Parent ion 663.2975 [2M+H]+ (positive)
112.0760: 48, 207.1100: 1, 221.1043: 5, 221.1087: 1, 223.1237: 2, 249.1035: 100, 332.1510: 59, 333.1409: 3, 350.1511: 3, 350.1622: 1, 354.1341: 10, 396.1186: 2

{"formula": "C16H18FN5O2", "groups": "amide, urea, benzene ring, piperidine, pyrazole, aryl fluoride", "name": "N4-(3-fluorophenyl)-N1-(1H-pyrazol-4-yl)piperidine-1,4-dicarboxamide", "smiles": "O=C(Nc1cccc(F)c1)C1CCN(C(=O)Nc2cn[nH]c2)CC1", "instrument": "Bruker timsTOF Pro 2", "collision_energy": "40 eV", "ccs": "246.8"}
